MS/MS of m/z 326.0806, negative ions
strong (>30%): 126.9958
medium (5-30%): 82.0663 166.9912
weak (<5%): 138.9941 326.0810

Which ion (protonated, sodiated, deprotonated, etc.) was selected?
[M-H]-
Top-ranked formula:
C15H18ClNO5
Tentative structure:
COCC1(C(=O)O)CCCN1C(=O)COc1cccc(Cl)c1
Instrument:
Bruker timsTOF Pro 2
CE:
20 eV
CCS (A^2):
175.9
